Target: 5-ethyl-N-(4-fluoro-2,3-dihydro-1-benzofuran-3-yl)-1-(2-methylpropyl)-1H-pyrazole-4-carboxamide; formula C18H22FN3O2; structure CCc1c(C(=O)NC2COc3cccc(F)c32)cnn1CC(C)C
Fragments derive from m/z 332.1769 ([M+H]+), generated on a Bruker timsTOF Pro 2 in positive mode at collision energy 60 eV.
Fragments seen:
140.0823	16
137.0402	5
123.0558	100
109.0453	95
108.0323	5
98.0600	3
97.0763	48
95.0608	14
95.0244	4
85.0398	8
83.0291	8
82.0530	2
78.0341	2
69.0451	10
68.0129	2
